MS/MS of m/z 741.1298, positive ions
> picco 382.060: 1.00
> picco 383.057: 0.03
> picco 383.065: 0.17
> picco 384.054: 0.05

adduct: [2M+Na]+
formula: C15H13F4N3OS
instrument: Bruker timsTOF Pro 2
collision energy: 40 eV
ccs: 248.7
